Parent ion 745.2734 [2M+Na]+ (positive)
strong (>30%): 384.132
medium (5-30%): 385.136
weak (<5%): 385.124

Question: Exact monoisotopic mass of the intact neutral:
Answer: 361.1426
Question: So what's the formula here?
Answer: C21H19N3O3
Question: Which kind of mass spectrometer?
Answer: Bruker timsTOF Pro 2
Question: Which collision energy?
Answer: 60 eV
Question: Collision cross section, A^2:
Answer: 255.2
